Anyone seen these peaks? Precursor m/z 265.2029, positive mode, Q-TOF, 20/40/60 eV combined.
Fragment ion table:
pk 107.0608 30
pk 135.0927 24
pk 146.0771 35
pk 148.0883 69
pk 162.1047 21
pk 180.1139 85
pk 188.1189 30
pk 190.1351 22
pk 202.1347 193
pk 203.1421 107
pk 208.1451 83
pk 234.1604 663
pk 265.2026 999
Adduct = [M+H]+
Neutral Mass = 264.1950
Fragments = 234.1604 C13H20N3O+; 202.1347 C12H16N3+; 180.1139 C9H14N3O+
Formula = C14H24N4O
Rdbe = 5
Groups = methoxy; tertiary amine; piperazine; pyrimidine
Smiles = C1N(c2cc(C)nc(COC)n2)CCN(C)C1(C)C
